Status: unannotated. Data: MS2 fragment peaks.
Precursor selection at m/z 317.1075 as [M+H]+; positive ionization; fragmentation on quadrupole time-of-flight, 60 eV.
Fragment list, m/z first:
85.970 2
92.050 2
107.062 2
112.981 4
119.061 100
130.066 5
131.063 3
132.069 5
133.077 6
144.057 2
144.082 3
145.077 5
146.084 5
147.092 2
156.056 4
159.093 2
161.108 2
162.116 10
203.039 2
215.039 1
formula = C15H16N4O2S
smiles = CC(=O)N1CC(C)CN(C(=O)c2cnsn2)c2ccccc21
name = 1-[3-methyl-5-(1,2,5-thiadiazole-3-carbonyl)-2,3,4,5-tetrahydro-1H-1,5-benzodiazepin-1-yl]ethan-1-one
